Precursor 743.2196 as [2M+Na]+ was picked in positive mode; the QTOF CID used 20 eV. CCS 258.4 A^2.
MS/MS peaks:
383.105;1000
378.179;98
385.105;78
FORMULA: C15H21FN2O5S
PRECURSOR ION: C30H42F2N4NaO10S2+
